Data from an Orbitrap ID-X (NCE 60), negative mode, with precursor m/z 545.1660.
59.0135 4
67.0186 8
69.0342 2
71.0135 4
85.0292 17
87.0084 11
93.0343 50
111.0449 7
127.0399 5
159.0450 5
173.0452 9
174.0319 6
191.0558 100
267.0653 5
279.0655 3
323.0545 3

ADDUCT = [M-H]-
FORMULA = C27H30O12
FRAGMENTS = 191.0558 C7H11O6-, 173.0452 C7H9O5-, 93.0343 C6H5O-, 87.0084 C3H3O3-, 85.0292 C4H5O2-
CLASS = Phenylpropanoids and polyketides / 2-arylbenzofuran flavonoids
GROUPS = carboxylic acid, ester, phenol, alcohol, methoxy, benzene ring
SMILES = COc1cc(C2Oc3c(OC)cc(C=CC(=O)OC4CC(O)(C(=O)O)CC(O)C4O)cc3C2CO)ccc1O
